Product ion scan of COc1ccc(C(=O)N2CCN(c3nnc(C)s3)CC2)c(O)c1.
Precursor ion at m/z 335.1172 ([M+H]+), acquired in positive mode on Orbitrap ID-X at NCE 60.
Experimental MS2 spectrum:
```
    65.0383,3 C5H5+
    70.0648,16 C4H8N+
    95.0488,23 C6H7O+
    99.0008,5 C3H3N2S+
    142.0430,40 C5H8N3S+
    151.0386,100 C8H7O3+
    168.0588,5 C7H10N3S+
    185.0853,48 C7H13N4S+
```
